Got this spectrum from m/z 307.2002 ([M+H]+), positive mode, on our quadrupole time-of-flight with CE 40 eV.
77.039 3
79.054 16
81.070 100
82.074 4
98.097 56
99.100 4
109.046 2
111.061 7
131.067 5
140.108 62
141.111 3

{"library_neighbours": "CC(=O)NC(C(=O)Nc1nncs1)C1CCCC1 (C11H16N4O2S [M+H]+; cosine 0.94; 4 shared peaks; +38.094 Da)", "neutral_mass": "306.1919", "candidate_formulas": "C15H25F3N2O (+3.3 ppm), C10H26N8OS (-6.9 ppm), C18H24F2N2 (+7.1 ppm), C14H27FN2O4 (-8.4 ppm); 14 CHNOPSFCl formulas within 10 ppm", "formula": "C15H25F3N2O", "fragments": "140.108 C8H14NO+, 98.097 C6H12N+, 81.070 C6H9+", "smiles": "CC(=O)NC1CCC(NC2CCC(C(F)(F)F)CC2)CC1", "name": "N-(4-{[4-(trifluoromethyl)cyclohexyl]amino}cyclohexyl)acetamide"}
